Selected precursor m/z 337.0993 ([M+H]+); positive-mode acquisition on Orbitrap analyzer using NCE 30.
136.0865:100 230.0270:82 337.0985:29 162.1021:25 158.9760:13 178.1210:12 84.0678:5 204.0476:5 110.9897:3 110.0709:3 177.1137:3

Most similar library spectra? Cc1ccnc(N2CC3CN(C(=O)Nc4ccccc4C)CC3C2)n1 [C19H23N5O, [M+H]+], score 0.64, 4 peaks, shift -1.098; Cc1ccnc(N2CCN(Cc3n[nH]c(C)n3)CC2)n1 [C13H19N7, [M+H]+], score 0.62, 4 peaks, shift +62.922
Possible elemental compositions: C14H16F4N2OS (+0.2 ppm), C19H16N2O2S (-3.6 ppm), C10H18FN6O2PS (-4.0 ppm); 49 CHNOPSFCl formulas within 5 ppm
Determine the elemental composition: C19H16N2O2S
Q: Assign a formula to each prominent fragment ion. 110.9897 C5H3OS+
What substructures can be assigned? amide, benzene ring, thiophene
Connectivity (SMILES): Cc1cccc(NC(=O)c2cccc(NC(=O)c3cccs3)c2)c1
